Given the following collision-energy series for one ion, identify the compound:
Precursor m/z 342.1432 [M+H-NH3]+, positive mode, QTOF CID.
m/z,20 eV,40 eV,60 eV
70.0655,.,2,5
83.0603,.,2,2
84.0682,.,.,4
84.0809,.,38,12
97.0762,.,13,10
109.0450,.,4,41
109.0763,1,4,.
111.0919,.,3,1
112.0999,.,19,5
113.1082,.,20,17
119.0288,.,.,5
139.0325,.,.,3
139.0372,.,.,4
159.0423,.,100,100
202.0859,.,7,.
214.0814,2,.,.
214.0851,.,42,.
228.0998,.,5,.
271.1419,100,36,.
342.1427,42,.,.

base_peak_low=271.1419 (C14H18F3N2+); base_peak_high=159.0423 (C8H6F3+)
fragments: 271.1419 C14H18F3N2+; 159.0423 C8H6F3+; 113.1082 C6H13N2+; 112.0999 C6H12N2+; 109.0450 C7H6F+; 97.0762 C5H9N2+; 84.0809 C5H10N+
formula: C16H21F3N4O2
smiles: C(C)(C(=O)NC(N)=O)N1CCN(Cc2ccc(C(F)(F)F)cc2)CC1
